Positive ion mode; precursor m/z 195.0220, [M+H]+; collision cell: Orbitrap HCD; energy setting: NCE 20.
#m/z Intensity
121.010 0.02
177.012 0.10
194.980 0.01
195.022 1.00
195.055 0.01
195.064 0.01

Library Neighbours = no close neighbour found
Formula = C8H6N2O2S
Fragments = 177.012 C8H5N2OS+
Smiles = O=C(O)c1cc(-c2cccs2)[nH]n1
